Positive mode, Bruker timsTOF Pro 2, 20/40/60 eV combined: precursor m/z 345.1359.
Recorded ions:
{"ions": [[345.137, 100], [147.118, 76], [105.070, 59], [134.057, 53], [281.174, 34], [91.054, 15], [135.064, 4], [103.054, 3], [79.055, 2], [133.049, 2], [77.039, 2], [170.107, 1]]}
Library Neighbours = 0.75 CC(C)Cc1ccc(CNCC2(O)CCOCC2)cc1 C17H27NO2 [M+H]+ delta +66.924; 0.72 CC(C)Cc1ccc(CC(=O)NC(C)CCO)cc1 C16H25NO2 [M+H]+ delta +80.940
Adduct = [M+Na]+
Neutral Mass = 322.1463
Formula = C15H22N4O2S
Fragments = 147.118 C11H15+; 135.064 C4H8N4Na+; 105.070 C8H9+; 91.054 C7H7+
Diagnostic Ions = 91.054 = benzyl/tropylium; 77.039 = phenyl
Groups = sulfone; benzene ring
Smiles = CC(C)Cc1ccc(CS(=O)(=O)C(C)c2nnnn2C)cc1
